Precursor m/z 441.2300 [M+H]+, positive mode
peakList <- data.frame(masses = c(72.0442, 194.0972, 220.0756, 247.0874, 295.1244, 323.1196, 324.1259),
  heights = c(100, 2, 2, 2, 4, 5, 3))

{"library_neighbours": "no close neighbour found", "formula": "C27H28N4O2", "smiles": "CN(C)Cc1cccc(N=C(c2ccccc2)c2c(O)[nH]c3cc(C(=O)N(C)C)ccc23)c1", "instrument": "Orbitrap ID-X", "collision_energy": "60% (normalized)"}
